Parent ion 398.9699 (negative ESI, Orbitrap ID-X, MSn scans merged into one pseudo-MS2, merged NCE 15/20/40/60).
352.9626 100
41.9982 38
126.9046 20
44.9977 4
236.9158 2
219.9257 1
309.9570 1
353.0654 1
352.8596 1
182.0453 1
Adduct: [M+HCOO]-
Formula: C9H11IN2O5
Fragments: 352.9626 C9H10IN2O5-, 126.9046 I-, 41.9982 CNO-
Rdbe: 5
Class: Pyrimidine nucleosides / Pyrimidine 2-deoxyribonucleosides
Groups: alcohol; pyrimidine
Smiles: O1C(CO)C(O)CC1n1cc(I)c(=O)[nH]c1=O
Name: idoxuridine
